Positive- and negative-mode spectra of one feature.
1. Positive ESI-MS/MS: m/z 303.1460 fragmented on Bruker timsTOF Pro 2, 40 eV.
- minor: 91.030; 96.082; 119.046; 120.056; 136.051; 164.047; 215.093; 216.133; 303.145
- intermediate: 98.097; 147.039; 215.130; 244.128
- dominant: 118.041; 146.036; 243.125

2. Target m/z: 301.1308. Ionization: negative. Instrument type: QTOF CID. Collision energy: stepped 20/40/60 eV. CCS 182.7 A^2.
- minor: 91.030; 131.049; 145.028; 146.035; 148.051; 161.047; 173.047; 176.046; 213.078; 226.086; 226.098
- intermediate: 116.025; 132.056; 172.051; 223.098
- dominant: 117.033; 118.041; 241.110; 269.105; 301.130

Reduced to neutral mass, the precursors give 302.1387 from 303.1460 as [M+H]+; 302.1381 from 301.1308 as [M-H]-.
{"formula": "C15H18N4O3", "fragments": "from the [M-H]- precursor, 269.105 C14H13N4O2-, 241.110 C13H13N4O-, 172.051 C9H6N3O-, 118.041 C6H4N3-, 116.025 C6H2N3-", "smiles": "COC(=O)C1CC(C)CCN1C(=O)c1ccnc2[nH]cnc12"}
